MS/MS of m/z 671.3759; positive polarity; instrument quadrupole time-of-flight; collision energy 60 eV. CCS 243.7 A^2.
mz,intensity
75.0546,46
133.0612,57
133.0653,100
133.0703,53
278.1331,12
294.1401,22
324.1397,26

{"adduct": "[2M+H]+", "formula": "C17H25N3O4", "precursor_ion": "C34H51N6O8+", "groups": "amide, methoxy, urea, benzene ring", "smiles": "C1(NC(=O)CNC(=O)NC(CC)COC)CCOc2ccccc21", "name": "N-(3,4-dihydro-2H-1-benzopyran-4-yl)-2-{[(1-methoxybutan-2-yl)carbamoyl]amino}acetamide"}
